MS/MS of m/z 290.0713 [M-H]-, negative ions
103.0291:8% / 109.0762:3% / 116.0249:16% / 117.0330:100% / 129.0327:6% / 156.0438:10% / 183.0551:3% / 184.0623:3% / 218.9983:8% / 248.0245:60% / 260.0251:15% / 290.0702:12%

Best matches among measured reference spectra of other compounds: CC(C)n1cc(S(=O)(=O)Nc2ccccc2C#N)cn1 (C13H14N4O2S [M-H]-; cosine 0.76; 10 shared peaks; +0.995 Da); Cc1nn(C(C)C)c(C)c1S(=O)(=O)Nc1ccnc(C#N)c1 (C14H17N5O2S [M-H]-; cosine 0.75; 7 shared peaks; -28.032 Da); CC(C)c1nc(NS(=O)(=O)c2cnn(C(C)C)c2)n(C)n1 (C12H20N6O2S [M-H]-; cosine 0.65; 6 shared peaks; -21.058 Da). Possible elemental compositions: C12H13N5O2S (-1.4 ppm), C7H16F2N3O5P (-3.4 ppm), C13H14N3O3P (+4.5 ppm), C7H8F3N9O (-6.2 ppm), C9H14ClF4N3O (+8.3 ppm); 42 CHNOPSFCl formulas within 10 ppm. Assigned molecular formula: C12H13N5O2S. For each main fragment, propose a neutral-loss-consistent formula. 260.0251 C10H6N5O2S-, 248.0245 C9H6N5O2S-, 218.9983 C8H3N4O2S-, 116.0249 C6H2N3-, 109.0762 C6H9N2-, 103.0291 C6H3N2-. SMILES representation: c1(S(=O)(=O)Nc2ccnc(C#N)c2)cnn(C(C)C)c1. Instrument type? Bruker timsTOF Pro 2. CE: 40 eV. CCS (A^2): 175.3.
